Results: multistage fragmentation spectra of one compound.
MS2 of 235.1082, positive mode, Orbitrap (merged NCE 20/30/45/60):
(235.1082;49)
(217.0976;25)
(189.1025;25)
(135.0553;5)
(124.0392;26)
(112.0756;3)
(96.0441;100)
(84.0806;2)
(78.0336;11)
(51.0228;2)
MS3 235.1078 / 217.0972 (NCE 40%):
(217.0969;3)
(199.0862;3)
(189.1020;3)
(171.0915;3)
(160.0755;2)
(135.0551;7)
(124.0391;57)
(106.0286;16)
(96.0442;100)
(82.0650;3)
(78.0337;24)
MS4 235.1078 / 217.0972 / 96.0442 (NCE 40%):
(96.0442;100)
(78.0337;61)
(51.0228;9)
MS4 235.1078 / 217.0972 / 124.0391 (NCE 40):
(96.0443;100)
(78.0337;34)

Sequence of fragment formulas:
C12H15N2O3+, minus H2O gives C12H13N2O2+, minus C7H7NO gives C5H6NO+
C12H15N2O3+, minus H2O gives C12H13N2O2+, minus C6H7N gives C6H6NO2+
ADDUCT	[M+H]+
FORMULA	C12H14N2O3
SMILES	O=C(O)C1CCN(C(=O)c2ccccn2)CC1
